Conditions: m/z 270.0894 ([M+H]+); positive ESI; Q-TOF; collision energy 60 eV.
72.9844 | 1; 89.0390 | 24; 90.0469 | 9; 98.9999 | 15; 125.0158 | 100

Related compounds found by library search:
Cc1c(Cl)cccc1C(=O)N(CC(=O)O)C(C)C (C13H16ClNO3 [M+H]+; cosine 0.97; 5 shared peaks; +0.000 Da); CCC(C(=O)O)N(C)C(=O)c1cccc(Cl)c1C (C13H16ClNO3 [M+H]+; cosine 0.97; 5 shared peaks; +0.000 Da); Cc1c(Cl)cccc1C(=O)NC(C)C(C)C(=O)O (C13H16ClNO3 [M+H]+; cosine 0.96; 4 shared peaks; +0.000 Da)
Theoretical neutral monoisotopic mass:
269.0819
Formulas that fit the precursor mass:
C13H16ClNO3 (+0.9 ppm), C6H13ClFN7O2 (+6.7 ppm), C19H11NO (-7.2 ppm), C11H13ClFN5 (-8.3 ppm); 24 CHNOPSFCl formulas within 10 ppm
Give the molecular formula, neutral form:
C13H16ClNO3
Inferred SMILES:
C(C)(C)(NC(=O)Cc1ccc(Cl)cc1)C(=O)OC
